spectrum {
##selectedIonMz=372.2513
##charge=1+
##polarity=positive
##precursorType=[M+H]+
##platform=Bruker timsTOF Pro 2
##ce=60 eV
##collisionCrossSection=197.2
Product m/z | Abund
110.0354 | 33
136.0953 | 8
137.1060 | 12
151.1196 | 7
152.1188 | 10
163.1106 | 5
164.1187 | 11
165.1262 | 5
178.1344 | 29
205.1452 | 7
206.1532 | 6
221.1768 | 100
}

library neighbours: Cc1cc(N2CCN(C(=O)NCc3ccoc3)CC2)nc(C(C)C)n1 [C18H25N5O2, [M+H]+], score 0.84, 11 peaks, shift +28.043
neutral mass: 371.2434
formula: C19H29N7O
fragments: 221.1768 C12H21N4+, 178.1344 C10H16N3+, 164.1187 C9H14N3+, 152.1188 C8H14N3+, 110.0354 C4H4N3O+
smiles: N1(c2cc(C)nc(C(C)C)n2)CCN(C(=O)c2cnn(C(C)C)c2N)CC1
